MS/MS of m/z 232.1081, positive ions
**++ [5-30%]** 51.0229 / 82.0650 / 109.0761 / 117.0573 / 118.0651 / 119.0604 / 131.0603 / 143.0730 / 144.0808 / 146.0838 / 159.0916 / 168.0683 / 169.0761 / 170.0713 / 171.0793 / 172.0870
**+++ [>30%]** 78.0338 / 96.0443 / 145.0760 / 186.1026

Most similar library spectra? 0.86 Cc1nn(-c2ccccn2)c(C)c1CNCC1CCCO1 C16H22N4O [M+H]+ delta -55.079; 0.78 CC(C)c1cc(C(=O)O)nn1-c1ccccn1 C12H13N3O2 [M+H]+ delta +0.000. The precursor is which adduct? [M+H]+. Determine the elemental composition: C12H13N3O2. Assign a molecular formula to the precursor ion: C12H14N3O2+. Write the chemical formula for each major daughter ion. 186.1026 C11H12N3+, 169.0761 C11H9N2+, 78.0338 C5H4N+. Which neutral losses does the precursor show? CH2O2 (formic acid (or H2O + CO)) to 186.1026. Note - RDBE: 8. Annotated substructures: carboxylic acid, pyridine, pyrazole. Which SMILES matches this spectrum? C(C(=O)O)c1c(C)nn(-c2ccccn2)c1C. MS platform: Orbitrap ID-X. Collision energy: NCE 60%.
